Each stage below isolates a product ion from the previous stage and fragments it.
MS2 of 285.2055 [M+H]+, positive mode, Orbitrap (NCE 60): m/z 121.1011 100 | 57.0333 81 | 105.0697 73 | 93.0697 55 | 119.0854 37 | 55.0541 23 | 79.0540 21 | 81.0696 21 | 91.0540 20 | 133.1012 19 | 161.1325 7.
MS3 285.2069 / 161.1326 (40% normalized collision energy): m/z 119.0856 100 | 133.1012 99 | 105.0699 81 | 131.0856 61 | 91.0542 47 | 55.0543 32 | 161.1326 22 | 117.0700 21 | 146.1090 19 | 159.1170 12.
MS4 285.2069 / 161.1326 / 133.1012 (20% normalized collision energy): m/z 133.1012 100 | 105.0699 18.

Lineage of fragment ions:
C16H29O4+, minus C4H12O4 gives C12H17+, minus C2H4 gives C10H13+
From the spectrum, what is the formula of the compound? C16H28O4
Which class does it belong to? Oxepanes
Canonical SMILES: C1CC2CCC3OC2(OC3CCCCCC)C(O)C1O
